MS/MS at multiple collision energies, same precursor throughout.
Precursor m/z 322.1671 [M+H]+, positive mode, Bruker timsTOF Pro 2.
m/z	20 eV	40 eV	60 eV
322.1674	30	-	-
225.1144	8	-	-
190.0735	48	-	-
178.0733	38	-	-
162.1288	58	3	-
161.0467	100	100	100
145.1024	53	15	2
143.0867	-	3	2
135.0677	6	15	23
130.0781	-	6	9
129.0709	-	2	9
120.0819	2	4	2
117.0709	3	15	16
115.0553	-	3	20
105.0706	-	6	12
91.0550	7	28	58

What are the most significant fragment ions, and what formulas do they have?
190.0735 C8H8N5O+, 178.0733 C7H8N5O+, 162.1288 C11H16N+, 161.0467 C7H5N4O+, 145.1024 C11H13+, 135.0677 C6H7N4+, 117.0709 C9H9+, 115.0553 C9H7+
Formula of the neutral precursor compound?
C18H19N5O
Any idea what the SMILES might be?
c1(C2C(NC(=O)Nc3nc4ccccn4n3)C2(C)C)ccccc1
